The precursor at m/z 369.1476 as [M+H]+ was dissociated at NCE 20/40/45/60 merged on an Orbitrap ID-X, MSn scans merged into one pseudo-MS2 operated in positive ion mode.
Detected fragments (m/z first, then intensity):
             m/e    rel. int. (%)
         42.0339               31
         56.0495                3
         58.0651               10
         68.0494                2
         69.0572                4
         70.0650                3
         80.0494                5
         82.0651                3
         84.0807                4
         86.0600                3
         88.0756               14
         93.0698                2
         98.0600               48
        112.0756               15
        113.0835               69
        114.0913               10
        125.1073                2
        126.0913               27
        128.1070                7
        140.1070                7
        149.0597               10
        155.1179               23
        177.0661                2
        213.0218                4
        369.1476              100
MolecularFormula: C17H24N2O5S. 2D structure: N1(S(=O)(=O)c2cc(C)c(C)c(C(=O)O)c2)CCC2OCCN(C)C2C1.
